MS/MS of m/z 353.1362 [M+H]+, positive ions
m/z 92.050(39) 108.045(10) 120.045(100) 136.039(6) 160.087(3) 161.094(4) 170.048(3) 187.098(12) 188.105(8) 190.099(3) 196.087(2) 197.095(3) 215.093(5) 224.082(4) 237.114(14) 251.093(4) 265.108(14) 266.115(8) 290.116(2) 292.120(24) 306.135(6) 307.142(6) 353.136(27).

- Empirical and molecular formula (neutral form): C17H16N6O3
- Which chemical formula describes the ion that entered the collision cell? C17H17N6O3+
- Product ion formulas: 306.135 C17H16N5O+, 292.120 C16H14N5O+, 187.098 C10H11N4+, 120.045 C7H6NO+, 92.050 C6H6N+
- Best-matching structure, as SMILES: Cc1cc(C)n(-c2ccc(NC(=O)c3cc([N+](=O)[O-])cnc3C)cn2)n1
- Which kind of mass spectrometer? Bruker timsTOF Pro 2
- CE: 40 eV
- Collision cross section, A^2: 193.1
